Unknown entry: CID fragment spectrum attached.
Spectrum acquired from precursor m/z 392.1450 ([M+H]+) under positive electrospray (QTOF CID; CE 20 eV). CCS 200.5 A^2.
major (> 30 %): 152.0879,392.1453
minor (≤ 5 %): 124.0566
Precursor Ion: C19H23FN3O3S+
Fragments: 152.0879 C9H11FN+
Formula: C19H22FN3O3S
Rdbe: 10
Groups: amide; aniline nitrogen; sulfonamide; benzene ring; aryl fluoride
Smiles: CCN(CC(=O)N1c2ccc(S(N)(=O)=O)cc2CC1C)c1ccc(F)cc1
